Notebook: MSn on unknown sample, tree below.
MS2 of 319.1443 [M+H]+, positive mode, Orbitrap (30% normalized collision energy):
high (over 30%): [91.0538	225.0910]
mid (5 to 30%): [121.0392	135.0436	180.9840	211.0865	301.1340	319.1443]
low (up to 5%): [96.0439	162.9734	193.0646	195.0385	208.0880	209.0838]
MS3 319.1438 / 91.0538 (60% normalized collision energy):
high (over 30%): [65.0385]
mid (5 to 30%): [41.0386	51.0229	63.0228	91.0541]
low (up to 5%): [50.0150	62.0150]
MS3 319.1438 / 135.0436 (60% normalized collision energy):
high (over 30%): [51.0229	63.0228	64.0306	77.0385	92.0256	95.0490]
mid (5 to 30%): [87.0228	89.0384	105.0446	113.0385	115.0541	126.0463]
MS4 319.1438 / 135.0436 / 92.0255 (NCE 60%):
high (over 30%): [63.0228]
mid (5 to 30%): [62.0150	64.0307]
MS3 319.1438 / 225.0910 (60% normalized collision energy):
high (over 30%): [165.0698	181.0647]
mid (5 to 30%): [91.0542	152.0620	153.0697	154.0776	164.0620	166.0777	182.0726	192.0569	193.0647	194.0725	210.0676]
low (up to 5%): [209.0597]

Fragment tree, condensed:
C20H19N2O2+, minus C13H12N2O2 gives C7H7+
C20H19N2O2+, minus C12H12N2 gives C8H7O2+, minus C2H3O gives C6H4O+
C20H19N2O2+, minus C5H6N2 gives C15H13O2+
Identify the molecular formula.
C20H18N2O2
Compound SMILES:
COc1cccc(C(=O)N(Cc2ccccc2)c2ccccn2)c1
